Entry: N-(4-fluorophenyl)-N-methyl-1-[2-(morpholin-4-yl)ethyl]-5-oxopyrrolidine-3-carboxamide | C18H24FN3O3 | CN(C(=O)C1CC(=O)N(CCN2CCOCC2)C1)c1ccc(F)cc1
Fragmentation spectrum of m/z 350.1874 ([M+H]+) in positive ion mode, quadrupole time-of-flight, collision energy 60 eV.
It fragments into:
dominant, 30-100%: 110.0608	82.0656
intermediate, 5-30%: 152.0513	138.0719	124.0562
minor, 0-5%: 263.1192	220.0775	206.0985	202.0664	192.0823	180.0830	178.0670	164.0506	152.0867	150.0715	114.0920
